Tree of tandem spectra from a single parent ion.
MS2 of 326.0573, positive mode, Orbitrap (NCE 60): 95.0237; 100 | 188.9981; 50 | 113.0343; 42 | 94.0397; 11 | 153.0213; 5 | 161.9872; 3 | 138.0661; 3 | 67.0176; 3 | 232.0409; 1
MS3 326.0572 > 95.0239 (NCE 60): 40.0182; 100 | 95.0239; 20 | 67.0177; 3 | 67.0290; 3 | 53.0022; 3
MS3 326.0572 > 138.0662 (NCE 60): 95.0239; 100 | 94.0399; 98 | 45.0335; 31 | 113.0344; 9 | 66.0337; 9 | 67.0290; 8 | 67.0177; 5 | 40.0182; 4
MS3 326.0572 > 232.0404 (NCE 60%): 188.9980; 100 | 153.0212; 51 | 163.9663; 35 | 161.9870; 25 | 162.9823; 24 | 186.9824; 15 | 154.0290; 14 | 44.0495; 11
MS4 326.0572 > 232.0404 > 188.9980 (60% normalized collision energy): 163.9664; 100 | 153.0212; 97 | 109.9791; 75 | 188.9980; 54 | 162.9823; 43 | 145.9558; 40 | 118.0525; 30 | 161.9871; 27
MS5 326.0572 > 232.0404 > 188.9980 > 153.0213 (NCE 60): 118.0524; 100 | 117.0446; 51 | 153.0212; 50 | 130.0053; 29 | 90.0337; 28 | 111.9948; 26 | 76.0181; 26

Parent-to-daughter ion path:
C13H14Cl2N5O+ -(C9H11Cl2N3)-> C4H3N2O+
C13H14Cl2N5O+ -(C7H6Cl2N2)-> C6H8N3O+
C13H14Cl2N5O+ -(C4H2N2O)-> C9H12Cl2N3+ -(C2H5N)-> C7H7Cl2N2+ -(ClH)-> C7H6ClN2+
Adduct: [M+H]+
Formula: C13H13Cl2N5O
Smiles: O=C(c1ccn[nH]1)N1CCN(c2ncc(Cl)cc2Cl)CC1
